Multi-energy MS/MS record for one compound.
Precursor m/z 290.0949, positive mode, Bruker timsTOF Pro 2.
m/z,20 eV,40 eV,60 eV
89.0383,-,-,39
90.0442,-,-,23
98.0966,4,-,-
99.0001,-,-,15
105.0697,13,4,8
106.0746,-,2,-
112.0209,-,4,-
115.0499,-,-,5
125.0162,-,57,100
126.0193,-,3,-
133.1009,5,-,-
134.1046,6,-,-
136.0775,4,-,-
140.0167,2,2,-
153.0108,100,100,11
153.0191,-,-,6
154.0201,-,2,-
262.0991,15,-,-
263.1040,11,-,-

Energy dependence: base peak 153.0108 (C8H6ClO+) at low CE -> 125.0162 (C7H6Cl+) at high CE.
ADDUCT: [M+H-NH3]+
FRAGMENTS: 262.0991 C15H17ClNO+, 153.0108 C8H6ClO+, 125.0162 C7H6Cl+, 105.0697 C8H9+, 89.0383 C7H5+
FORMULA: C16H19ClN2O2
SMILES: Clc1cc(C)cc(C(=O)N2CC3CCCC3C2C(N)=O)c1
NAME: 2-(3-chloro-5-methylbenzoyl)-octahydrocyclopenta[c]pyrrole-1-carboxamide
